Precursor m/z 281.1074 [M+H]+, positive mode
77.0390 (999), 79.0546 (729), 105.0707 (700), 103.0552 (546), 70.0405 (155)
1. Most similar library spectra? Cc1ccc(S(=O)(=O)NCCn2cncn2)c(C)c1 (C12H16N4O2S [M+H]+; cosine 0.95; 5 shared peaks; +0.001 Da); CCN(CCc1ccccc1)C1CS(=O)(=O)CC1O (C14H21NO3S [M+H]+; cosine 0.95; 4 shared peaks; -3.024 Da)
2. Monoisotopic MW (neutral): 280.0994
3. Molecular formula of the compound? C12H16N4O2S
4. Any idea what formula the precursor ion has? C12H17N4O2S+
5. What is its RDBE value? 7
6. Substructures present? sulfonamide; benzene ring
7. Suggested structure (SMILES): n1(CCNS(=O)(=O)c2ccc(C)c(C)c2)cncn1
8. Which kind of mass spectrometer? Bruker timsTOF Pro 2
9. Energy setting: 60 eV
10. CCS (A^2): 166.0
